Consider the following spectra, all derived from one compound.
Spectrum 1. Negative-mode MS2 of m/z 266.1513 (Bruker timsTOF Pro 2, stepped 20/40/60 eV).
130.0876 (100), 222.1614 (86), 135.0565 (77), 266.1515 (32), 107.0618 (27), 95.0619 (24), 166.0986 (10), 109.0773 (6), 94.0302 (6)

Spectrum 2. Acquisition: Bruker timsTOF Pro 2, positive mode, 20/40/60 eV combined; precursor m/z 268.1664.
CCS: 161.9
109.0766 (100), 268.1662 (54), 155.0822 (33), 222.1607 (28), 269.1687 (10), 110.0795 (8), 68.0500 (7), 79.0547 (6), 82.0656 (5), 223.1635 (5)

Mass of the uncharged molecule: 267.1586 from 266.1513 as [M-H]-, 267.1591 from 268.1664 as [M+H]+.
What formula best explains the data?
C13H21N3O3
Major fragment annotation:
from the [M-H]- precursor, 222.1614 C12H20N3O-; 135.0565 C7H7N2O-; 130.0876 C6H12NO2-; 107.0618 C6H7N2-; 95.0619 C5H7N2-
Substance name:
2-[2-(3,5-dimethyl-1H-pyrazol-1-yl)-N-(2-methylpropyl)acetamido]acetic acid
SMILES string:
Cc1cc(C)n(CC(=O)N(CC(=O)O)CC(C)C)n1
